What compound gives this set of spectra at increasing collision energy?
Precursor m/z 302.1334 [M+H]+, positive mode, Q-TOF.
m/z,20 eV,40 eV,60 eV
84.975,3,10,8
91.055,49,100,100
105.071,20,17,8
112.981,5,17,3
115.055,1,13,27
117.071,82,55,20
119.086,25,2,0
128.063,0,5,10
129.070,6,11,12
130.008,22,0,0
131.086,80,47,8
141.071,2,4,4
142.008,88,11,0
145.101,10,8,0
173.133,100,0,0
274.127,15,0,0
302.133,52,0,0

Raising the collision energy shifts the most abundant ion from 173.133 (C13H17+) to 91.055 (C7H7+).
Elemental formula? C16H19N3OS
Compound: 4-[2-(1-phenylpropyl)pyrrolidine-1-carbonyl]-1,2,3-thiadiazole
SMILES: s1cc(C(=O)N2CCCC2C(CC)c2ccccc2)nn1
